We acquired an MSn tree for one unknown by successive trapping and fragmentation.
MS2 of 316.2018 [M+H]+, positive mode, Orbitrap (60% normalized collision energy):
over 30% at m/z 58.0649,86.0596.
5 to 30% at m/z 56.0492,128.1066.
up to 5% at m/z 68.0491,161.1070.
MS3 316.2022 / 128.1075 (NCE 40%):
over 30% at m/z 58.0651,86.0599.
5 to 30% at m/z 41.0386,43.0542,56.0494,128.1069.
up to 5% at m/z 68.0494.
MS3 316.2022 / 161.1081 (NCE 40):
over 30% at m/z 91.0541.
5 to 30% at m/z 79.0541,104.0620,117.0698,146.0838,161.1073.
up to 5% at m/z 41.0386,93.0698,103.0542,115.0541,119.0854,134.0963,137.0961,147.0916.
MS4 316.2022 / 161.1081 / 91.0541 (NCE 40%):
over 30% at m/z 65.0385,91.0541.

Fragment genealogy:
C18H26N3O2+, minus C11H12N2O gives C7H14NO+
C18H26N3O2+, minus C8H13NO2 gives C10H13N2+
Which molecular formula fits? C18H25N3O2. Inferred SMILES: CC(C)c1ccc(-c2noc(C3CN(C(C)C)CCO3)n2)cc1.
